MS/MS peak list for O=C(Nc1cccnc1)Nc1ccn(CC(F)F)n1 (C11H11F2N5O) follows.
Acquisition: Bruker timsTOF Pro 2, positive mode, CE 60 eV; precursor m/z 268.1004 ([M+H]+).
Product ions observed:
<peak_mz>78.035 81.046 83.049 93.046 94.030 95.061 96.056 111.036 121.040 128.063 148.069</peak_mz>
<rel_int>10 5 12 7 6 4 4 4 100 5 4</rel_int>
<annotation>"" "" "" "" "" "" "" "" "C6H5N2O+" "" "C5H8F2N3+"</annotation>
CCS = 158.0
